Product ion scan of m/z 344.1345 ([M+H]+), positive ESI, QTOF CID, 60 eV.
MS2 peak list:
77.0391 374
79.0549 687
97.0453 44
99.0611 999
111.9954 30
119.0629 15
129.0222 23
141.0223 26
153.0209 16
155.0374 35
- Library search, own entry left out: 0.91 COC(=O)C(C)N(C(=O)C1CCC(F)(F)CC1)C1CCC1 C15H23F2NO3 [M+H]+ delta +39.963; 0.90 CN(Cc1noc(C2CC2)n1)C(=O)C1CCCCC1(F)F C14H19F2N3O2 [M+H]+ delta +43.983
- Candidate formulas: C14H19F2N5OS (-1.8 ppm), C16H20ClF2N3O (+2.7 ppm), C11H20ClF6N3 (+6.5 ppm), C12H24F2N3O2PS (-6.6 ppm), C11H23ClFN5O2S (+7.9 ppm); 58 CHNOPSFCl formulas within 10 ppm
- Molecular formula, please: C16H20ClF2N3O
- Exercise: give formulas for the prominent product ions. 155.0374 C7H8ClN2+, 99.0611 C6H8F+, 97.0453 C6H6F+, 77.0391 C6H5+
- Compute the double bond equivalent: 7
- Assigned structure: O=C(N1CCN(c2ncccc2Cl)CC1)C1(C(F)F)CCCC1
- What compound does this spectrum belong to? 1-(3-chloropyridin-2-yl)-4-[1-(difluoromethyl)cyclopentanecarbonyl]piperazine
